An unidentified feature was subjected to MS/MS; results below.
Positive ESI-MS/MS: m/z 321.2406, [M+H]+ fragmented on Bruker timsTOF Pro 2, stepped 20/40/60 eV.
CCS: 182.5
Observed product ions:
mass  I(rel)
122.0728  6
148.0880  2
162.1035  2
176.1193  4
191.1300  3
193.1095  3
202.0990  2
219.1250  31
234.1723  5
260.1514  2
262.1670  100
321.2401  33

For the [M+H]+ case the neutral comes to 321.2406 - 1.0073 = 320.2333 Da.
13 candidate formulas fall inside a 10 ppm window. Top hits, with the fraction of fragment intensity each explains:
C13H29FN6O2 -0.9 ppm, 5%
C16H28N6O +2.7 ppm, 97%
C16H36N2S2 +4.2 ppm, 85%
C20H32O3 -5.7 ppm, 7%
C15H32N2O5 +6.9 ppm, 63%
m/z 122.0728 -> C6H8N3+ (from C16H28N6O); no match within C16H36N2S2.
Given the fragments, C16H28N6O is the most plausible formula (+2.7 ppm; RDBE 6).
Fragment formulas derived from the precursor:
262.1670 C13H20N5O+, loss of C3H9N
234.1723 C12H20N5+, loss of C4H9NO
219.1250 C11H15N4O+, loss of C5H14N2
176.1193 C10H14N3+, loss of C6H15N3O
122.0728 C6H8N3+, loss of C10H21N3O
Hence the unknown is CCN(C)C(=O)N1CCCC(c2cc(N3CCNCC3)[nH]n2)C1, corresponding to C16H28N6O.
